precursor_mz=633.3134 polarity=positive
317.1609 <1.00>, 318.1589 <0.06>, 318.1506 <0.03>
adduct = [2M+H]+
formula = C16H20N4O3
precursor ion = C32H41N8O6+
fragments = 317.1609 C16H21N4O3+
instrument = Bruker timsTOF Pro 2
collision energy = 20 eV
ccs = 250.8
